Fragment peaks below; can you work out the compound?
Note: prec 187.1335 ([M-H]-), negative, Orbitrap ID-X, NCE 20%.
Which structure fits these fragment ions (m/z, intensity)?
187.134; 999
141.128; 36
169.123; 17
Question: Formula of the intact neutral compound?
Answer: C10H20O3
Question: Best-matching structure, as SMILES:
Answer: C(CCCCCCCO)CC(=O)O
Question: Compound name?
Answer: 10-Hydroxydecanoic acid
